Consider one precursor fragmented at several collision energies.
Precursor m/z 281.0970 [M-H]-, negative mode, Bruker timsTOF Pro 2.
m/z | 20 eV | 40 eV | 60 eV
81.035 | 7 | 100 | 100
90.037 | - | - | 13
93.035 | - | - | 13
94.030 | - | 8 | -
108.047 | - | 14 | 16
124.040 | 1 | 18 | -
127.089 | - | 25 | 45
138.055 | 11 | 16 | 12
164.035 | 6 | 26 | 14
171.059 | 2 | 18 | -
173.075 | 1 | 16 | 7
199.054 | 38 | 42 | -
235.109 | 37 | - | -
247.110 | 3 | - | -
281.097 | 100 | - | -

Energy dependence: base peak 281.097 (C13H17N2O3S-) at low CE -> 81.035 (C5H5O-) at high CE.
1. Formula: C13H18N2O3S
2. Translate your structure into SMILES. Cc1occc1C(=O)NCC(=O)NC1CCSCC1
3. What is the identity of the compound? 2-[(2-methylfuran-3-yl)formamido]-N-(thian-4-yl)acetamide
